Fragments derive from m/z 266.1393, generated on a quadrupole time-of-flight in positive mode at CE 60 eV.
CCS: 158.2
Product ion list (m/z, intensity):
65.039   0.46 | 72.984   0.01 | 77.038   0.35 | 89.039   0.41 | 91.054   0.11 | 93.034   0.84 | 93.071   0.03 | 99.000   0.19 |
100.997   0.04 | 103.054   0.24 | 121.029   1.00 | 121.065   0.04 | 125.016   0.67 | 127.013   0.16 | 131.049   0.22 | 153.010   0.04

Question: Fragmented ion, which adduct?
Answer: [M+H]+
Question: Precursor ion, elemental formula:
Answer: C14H20NO4+
Question: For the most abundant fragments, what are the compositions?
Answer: 121.029 C7H5O2+, 93.034 C6H5O+, 65.039 C5H5+
Question: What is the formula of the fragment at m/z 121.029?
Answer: C7H5O2+
Question: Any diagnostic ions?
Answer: 77.038 = phenyl
Question: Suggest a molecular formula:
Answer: C14H19NO4
Question: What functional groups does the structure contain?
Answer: ester; amide; methoxy; benzene ring
Question: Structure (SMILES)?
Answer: CCOc1ccccc1C(=O)NC(C)CC(=O)OC
